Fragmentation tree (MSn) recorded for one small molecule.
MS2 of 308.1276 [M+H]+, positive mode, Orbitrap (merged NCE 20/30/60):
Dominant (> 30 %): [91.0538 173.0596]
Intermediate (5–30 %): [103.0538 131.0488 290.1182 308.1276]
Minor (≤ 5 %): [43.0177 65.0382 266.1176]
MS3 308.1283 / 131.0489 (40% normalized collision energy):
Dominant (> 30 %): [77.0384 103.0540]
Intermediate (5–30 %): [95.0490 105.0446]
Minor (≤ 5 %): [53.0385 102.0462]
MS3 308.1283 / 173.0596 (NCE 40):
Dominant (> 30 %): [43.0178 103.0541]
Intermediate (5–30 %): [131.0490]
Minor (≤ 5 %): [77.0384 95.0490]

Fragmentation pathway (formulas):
C19H18NO3+, minus C10H11NO2 gives C9H7O+
C19H18NO3+, minus C8H9NO gives C11H9O2+
{"formula": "C19H17NO3", "smiles": "CC(=O)C1=C(O)C(=O)N(Cc2ccccc2)C1c1ccccc1", "name": "4-acetyl-1-benzyl-3-hydroxy-5-phenyl-1,5-dihydro-2H-pyrrol-2-one"}
